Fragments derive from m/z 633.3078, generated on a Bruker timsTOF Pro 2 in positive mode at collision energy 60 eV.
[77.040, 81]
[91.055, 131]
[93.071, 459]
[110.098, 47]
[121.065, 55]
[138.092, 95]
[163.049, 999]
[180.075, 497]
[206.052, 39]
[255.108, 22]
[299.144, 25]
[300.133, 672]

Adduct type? [2M+H]+. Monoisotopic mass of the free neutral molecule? 316.1511. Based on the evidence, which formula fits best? C14H19F3N4O. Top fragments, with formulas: 180.075 C6H9F3N3+, 121.065 C8H9O+, 110.098 C7H12N+. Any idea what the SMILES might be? C12CC(C(=O)NCc3cc(C(F)(F)F)n(C)n3)CC1C(N)C2.
